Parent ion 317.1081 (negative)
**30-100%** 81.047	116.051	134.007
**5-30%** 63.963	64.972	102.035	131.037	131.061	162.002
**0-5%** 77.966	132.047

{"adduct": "[M-H]-", "formula": "C15H18N4O2S", "fragments": "134.007 C7H4NS-; 116.051 C8H6N-; 81.047 C4H5N2-", "smiles": "c1cnc(C)n1CCCNS(=O)(=O)c1cc(C#N)ccc1C", "name": "5-cyano-2-methyl-N-[3-(2-methyl-1H-imidazol-1-yl)propyl]benzene-1-sulfonamide", "instrument": "Bruker timsTOF Pro 2", "collision_energy": "60 eV", "ccs": "175.6"}
